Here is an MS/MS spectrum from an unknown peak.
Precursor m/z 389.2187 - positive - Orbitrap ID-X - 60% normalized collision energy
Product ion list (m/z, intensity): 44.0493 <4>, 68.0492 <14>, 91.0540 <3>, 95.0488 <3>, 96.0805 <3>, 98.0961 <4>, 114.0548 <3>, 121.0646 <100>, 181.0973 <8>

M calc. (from [M+H]+): 389.2187 - 1.0073 = 388.2114 Da
Considering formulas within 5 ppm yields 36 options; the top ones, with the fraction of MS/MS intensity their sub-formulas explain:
C13H28N10O2S -0.8 ppm, 100%
C20H28N4O4 +0.9 ppm, 100%
C17H29FN4O5 -2.0 ppm, 100%
C15H29ClN8O2 +3.2 ppm, 100%
C18H33N2O5P -3.3 ppm, 100%
Tied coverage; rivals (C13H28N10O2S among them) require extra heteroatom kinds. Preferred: C20H28N4O4, +0.9 ppm, RDBE 9.
Diagnostic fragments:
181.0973 C9H13N2O2+, loss of C11H16N2O2
121.0646 C8H9O+, loss of C12H20N4O3; methoxybenzyl
98.0961 C6H12N+, loss of C14H17N3O4
68.0492 C4H6N+, loss of C16H23N3O4
44.0493 C2H6N+, loss of C18H23N3O4
Substructures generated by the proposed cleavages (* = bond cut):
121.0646 *Cc1ccc(OC)cc1
98.0961 *CN1CCC(*)CC1
68.0492 *C1CNCC1*
Answer: C20H28N4O4, COc1ccc(CNC(=O)CN2CCC(N3C(=O)OC4CNCC43)CC2)cc1
